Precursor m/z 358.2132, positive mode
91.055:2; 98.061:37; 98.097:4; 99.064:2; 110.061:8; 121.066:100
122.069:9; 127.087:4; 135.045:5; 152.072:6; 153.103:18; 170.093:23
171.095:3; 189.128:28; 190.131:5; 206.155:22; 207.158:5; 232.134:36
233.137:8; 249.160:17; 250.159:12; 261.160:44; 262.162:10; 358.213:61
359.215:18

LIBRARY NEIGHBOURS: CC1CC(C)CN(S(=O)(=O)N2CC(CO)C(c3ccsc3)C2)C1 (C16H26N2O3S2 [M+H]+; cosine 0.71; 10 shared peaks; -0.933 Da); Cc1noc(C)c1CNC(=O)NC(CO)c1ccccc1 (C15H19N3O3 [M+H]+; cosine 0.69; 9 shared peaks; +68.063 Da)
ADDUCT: [M+H]+
FORMULA: C20H27N3O3
FRAGMENTS: 261.160 C15H21N2O2+, 232.134 C14H18NO2+, 189.128 C13H17O+, 121.066 C8H9O+, 98.061 C5H8NO+
SMILES: COc1ccccc1C1(CNC(=O)NCc2c(C)noc2C)CCCC1
INSTRUMENT: Bruker timsTOF Pro 2
COLLISION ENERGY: 20 eV
CCS: 178.3
